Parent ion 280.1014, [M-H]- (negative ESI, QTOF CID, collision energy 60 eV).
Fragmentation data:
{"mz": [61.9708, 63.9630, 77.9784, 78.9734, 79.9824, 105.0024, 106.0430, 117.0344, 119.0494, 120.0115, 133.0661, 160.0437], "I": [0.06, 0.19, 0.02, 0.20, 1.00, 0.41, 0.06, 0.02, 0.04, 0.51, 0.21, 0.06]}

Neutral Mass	281.1086
Fragments	120.0115 C3H6NO2S-, 105.0024 C3H5O2S-, 79.9824 H2NO2S-
Formula	C14H19NO3S
Rdbe	6
Smiles	O1c2ccccc2C(C)C1C(C)NS(=O)(=O)C1CC1
